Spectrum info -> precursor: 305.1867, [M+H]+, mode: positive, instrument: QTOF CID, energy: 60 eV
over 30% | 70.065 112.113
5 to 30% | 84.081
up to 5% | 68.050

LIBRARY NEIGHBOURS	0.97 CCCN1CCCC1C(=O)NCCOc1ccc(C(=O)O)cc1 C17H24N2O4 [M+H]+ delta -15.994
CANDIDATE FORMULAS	C14H25FN2O4 (-1.4 ppm), C17H24N2O3 (+2.4 ppm), C15H26F2N2S (+3.1 ppm), C12H24F4N2O2 (+6.7 ppm); 15 CHNOPSFCl formulas within 10 ppm
FORMULA	C17H24N2O3
FRAGMENTS	112.113 C7H14N+; 84.081 C5H10N+; 70.065 C4H8N+; 68.050 C4H6N+
SMILES	CCCN1CCCC1C(=O)NCCc1ccc(C(=O)O)cc1
NAME	4-{2-[(1-propylpyrrolidin-2-yl)formamido]ethyl}benzoic acid
